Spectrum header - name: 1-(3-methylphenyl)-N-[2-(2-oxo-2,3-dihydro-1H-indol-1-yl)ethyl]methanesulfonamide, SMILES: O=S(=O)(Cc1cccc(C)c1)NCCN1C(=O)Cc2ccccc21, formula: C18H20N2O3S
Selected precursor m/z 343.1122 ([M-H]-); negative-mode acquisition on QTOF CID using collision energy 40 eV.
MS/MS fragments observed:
**s (> 30 %)** 175.088 [C10H11N2O-], 132.045 [C8H6NO-]
**m (5–30 %)** 184.044 [C8H10NO2S-], 158.061 [C10H8NO-], 145.052 [C9H7NO-], 144.045 [C9H6NO-], 131.037 [C8H5NO-], 78.973 [HNO2S-]
**w (≤ 5 %)** 116.050 [C8H6N-]
